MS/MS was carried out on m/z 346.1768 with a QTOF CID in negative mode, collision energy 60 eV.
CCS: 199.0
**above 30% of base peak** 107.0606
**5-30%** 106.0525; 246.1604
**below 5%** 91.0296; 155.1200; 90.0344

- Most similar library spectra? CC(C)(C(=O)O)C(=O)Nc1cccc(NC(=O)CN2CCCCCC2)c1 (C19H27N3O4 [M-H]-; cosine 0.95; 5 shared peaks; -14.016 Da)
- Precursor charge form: [M-H]-
- Formula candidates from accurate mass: C18H25N3O4 (-1.2 ppm), C18H31ClFNS (-2.6 ppm), C19H26FN3S (+2.7 ppm), C17H30ClNO4 (-6.5 ppm); 34 CHNOPSFCl formulas within 10 ppm
- What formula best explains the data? C18H25N3O4
- Formula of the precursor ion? C18H24N3O4-
- Putative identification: 2-({3-[2-(azepan-1-yl)acetamido]phenyl}carbamoyl)-2-methylacetic acid
- Connectivity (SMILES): CC(C(=O)O)C(=O)Nc1cccc(NC(=O)CN2CCCCCC2)c1
